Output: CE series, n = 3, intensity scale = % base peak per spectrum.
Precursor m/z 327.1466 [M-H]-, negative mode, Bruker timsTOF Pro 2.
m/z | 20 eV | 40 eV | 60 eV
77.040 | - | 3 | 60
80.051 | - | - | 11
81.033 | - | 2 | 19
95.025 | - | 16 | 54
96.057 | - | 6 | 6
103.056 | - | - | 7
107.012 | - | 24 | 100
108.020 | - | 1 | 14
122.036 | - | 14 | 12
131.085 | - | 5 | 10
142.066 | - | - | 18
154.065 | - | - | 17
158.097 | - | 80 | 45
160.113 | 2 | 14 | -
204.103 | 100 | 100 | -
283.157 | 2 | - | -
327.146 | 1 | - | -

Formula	C17H20N4O3
Smiles	Cn1cc(NC(=O)N2CCC(c3ccccc3C(=O)O)CC2)cn1
